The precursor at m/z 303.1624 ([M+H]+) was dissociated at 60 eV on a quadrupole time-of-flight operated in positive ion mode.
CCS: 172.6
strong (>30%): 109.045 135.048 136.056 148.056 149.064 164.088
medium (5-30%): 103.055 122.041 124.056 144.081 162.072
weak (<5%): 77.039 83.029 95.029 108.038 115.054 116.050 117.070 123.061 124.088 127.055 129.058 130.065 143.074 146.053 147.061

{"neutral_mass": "302.1543", "formula": "C16H19FN4O", "fragments": "164.088 C10H11FN+, 149.064 C9H8FN+, 148.056 C9H7FN+, 136.056 C8H7FN+, 109.045 C7H6F+", "diagnostic_ions": "109.045 = fluorobenzyl", "groups": "amide; aniline nitrogen; benzene ring; pyrazole; aryl fluoride", "smiles": "Cc1cc(NC(=O)CN2CCCc3cc(F)ccc32)n(C)n1"}
